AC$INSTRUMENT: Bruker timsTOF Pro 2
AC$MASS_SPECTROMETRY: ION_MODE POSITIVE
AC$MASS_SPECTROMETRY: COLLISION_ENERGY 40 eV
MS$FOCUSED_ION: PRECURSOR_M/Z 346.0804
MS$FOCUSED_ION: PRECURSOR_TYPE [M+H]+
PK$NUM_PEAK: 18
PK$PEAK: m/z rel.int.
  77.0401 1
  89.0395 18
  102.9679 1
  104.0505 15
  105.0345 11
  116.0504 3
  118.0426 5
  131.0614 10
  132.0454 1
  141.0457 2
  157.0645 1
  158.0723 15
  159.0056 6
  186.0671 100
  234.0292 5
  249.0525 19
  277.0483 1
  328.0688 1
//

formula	C15H15N5OS2
fragments	249.0525 C12H13N2S2+, 234.0292 C11H10N2S2+, 186.0671 C10H8N3O+, 159.0056 C5H7N2S2+, 158.0723 C9H8N3+, 105.0345 C7H5O+, 104.0505 C7H6N+, 89.0395 C7H5+
diagnostic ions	105.0345 = benzoyl
smiles	CSc1sc(NC(=O)c2ccc(Cn3cncn3)cc2)nc1C
